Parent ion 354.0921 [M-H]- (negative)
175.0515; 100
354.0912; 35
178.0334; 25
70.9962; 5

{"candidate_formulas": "C12H22ClF4NO2S (-0.6 ppm), C18H17N3O3S (+0.9 ppm), C13H21ClF2N3O2P (-9.6 ppm); 93 CHNOPSFCl formulas within 10 ppm", "formula": "C18H17N3O3S", "name": "4-methyl-N-[2-(methylcarbamoyl)phenyl]-2-(5-methylfuran-2-yl)-1,3-thiazole-5-carboxamide", "smiles": "CNC(=O)c1ccccc1NC(=O)c1sc(-c2ccc(C)o2)nc1C", "instrument": "Bruker timsTOF Pro 2", "collision_energy": "20 eV", "ccs": "187.9"}
